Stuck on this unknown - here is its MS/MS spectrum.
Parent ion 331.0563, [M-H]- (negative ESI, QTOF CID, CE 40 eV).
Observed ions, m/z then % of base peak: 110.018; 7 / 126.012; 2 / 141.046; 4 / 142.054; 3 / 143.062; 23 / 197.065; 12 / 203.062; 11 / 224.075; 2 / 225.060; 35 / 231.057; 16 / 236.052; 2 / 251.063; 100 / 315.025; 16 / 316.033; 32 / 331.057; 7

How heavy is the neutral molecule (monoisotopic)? 332.0631. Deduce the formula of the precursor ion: C16H12FN2O3S-. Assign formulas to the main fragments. 316.033 C15H9FN2O3S-; 315.025 C15H8FN2O3S-; 143.062 C9H7N2-. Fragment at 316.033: C15H9FN2O3S-. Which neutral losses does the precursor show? CH3 (a methyl radical) to 316.033. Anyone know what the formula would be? C16H13FN2O3S. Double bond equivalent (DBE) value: 11. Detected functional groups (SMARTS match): methoxy; aniline nitrogen; sulfonamide; benzene ring; pyridine; aryl fluoride. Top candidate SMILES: COc1cc(S(=O)(=O)Nc2cnc3ccccc3c2)ccc1F. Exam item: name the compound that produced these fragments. 4-fluoro-3-methoxy-N-(quinolin-3-yl)benzene-1-sulfonamide.
